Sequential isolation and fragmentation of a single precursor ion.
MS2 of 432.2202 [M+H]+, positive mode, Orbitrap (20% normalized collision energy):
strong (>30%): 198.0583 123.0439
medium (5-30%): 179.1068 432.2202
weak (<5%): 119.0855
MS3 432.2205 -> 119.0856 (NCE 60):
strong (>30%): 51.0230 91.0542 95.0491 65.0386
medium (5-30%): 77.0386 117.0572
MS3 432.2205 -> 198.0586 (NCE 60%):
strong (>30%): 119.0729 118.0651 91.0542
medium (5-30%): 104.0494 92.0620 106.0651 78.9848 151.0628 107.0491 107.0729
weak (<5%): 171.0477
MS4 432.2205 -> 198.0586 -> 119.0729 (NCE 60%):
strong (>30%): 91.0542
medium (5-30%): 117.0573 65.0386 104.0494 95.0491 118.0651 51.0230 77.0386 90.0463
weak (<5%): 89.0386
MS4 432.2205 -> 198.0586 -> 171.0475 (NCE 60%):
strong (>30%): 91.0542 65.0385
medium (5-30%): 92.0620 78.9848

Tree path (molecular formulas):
C24H34NO4S+ -(C15H23NO4S)-> C9H11+
C24H34NO4S+ -(C15H22O2)-> C9H12NO2S+ -(CH3O2S)-> C8H9N+
C24H34NO4S+ -(C15H22O2)-> C9H12NO2S+ -(CHN)-> C8H11O2S+
formula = C24H33NO4S
smiles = CC(C)(C)Oc1cc(CCC(C)(C)N2Cc3ccc(S(C)(=O)=O)cc3C2)ccc1O
